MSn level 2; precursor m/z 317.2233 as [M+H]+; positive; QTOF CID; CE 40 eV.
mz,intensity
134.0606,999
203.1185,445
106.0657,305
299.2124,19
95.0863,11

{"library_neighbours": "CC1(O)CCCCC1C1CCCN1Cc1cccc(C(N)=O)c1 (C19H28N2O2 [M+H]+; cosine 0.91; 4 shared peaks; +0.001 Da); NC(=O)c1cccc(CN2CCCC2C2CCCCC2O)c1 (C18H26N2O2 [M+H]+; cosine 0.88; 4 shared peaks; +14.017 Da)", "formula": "C19H28N2O2", "groups": "amide, alcohol, tertiary amine, benzene ring, pyrrolidine", "smiles": "C1(C2CCCN2Cc2ccc(C(N)=O)cc2)CCCCC1(C)O"}
